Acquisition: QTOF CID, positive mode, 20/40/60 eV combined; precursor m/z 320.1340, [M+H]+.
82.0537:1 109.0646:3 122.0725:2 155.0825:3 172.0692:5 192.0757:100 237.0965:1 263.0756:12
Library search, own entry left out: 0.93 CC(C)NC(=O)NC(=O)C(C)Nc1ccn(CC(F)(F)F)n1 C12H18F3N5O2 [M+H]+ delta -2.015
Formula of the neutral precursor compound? C12H16F3N5O2
Write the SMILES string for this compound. c1cc(NC(C)C(=O)NC(=O)NC2CC2)nn1CC(F)(F)F
Compound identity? 3-cyclopropyl-1-(2-{[1-(2,2,2-trifluoroethyl)-1H-pyrazol-3-yl]amino}propanoyl)urea
